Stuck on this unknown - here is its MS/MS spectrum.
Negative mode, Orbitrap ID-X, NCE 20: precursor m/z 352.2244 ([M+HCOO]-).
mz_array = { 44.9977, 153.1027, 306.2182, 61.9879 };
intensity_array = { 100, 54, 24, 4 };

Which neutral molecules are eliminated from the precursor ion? CH2O2 (formic acid from the adduct) to 306.2182. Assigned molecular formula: C17H29N3O2. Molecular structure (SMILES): C1CCC(C(=O)NC2CC2)N1C(=O)NC(C)C1CCCCC1.
